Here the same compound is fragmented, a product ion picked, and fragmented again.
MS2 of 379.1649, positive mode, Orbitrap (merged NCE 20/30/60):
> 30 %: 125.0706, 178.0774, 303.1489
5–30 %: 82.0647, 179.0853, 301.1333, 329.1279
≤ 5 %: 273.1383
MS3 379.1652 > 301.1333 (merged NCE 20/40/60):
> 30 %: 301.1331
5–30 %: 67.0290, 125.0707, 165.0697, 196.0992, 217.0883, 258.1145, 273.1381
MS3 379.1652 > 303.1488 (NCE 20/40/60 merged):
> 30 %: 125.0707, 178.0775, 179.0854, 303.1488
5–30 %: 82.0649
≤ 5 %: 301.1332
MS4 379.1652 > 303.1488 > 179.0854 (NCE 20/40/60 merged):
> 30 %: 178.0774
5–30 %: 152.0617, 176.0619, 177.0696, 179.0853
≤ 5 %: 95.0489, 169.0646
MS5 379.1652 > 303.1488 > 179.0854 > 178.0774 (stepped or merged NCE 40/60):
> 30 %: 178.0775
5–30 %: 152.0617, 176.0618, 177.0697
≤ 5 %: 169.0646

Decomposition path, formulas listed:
C22H23N2O4+ -(C2H6O3)-> C20H17N2O+
C22H23N2O4+ -(C2H4O3)-> C20H19N2O+ -(C6H8N2O)-> C14H11+ -(H)-> C14H10+
Adduct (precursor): [M+H]+. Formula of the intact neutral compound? C22H22N2O4. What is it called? Ambrisentan. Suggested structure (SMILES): COC(c1ccccc1)(c1ccccc1)C(Oc1nc(C)cc(C)n1)C(=O)O.
